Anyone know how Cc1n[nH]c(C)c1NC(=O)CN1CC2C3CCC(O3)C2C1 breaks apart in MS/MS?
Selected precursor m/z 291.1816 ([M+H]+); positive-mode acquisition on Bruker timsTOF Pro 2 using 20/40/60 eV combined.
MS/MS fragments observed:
strong (>30%): 291.1824 [C15H23N4O2+] 152.1073 [C9H14NO+]
medium (5-30%): 122.0969 [C8H12N+] 95.0858 [C7H11+] 93.0700 [C7H9+]
weak (<5%): 134.0968 [C9H12N+] 124.0873 [C6H10N3+] 91.0543 [C7H7+] 81.0702 [C6H9+] 79.0546 [C6H7+] 77.0387 [C6H5+] 74.0602 67.0543 [C5H7+]
Ion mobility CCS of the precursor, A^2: 171.6
